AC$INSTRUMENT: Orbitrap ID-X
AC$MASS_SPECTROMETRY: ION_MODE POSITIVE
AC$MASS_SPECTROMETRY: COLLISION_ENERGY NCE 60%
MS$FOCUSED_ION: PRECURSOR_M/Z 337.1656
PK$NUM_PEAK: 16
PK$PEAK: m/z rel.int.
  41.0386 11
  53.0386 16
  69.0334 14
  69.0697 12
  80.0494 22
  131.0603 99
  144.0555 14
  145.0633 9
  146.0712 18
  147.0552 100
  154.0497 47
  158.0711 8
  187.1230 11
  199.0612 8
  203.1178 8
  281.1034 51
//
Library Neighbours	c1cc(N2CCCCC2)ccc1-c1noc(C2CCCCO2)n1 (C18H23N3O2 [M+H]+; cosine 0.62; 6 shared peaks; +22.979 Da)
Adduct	[M+H]+
Candidate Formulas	C19H28OS2 (+0.5 ppm), C19H20N4O2 (-0.9 ppm), C16H29FO2S2 (-2.9 ppm), C12H20N10S (-2.9 ppm); 21 CHNOPSFCl formulas within 5 ppm
Formula	C19H20N4O2
Fragments	281.1034 C15H13N4O2+; 147.0552 C8H7N2O+; 146.0712 C8H8N3+; 80.0494 C5H6N+; 53.0386 C4H5+
Smiles	c1cc(N2CCCCC2)ccc1-c1noc(-c2cc(C3CC3)on2)n1
